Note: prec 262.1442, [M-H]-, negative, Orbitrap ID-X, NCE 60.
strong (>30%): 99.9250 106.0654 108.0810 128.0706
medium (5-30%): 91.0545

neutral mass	263.1521
candidate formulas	C10H22ClN5O (+0.7 ppm), C9H22N5O2P (+1.4 ppm), C15H21NO3 (-2.5 ppm), C8H18FN7O2 (+3.3 ppm); 5 CHNOPSFCl formulas within 5 ppm
formula	C15H21NO3
smiles	O=C(O)C1(NC(CO)Cc2ccccc2)CCCC1
